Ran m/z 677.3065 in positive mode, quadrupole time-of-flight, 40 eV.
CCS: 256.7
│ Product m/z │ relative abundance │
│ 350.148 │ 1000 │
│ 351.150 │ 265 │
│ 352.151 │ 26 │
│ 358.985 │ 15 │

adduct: [2M+Na]+
formula: C18H21N3O3
precursor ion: C36H42N6NaO6+
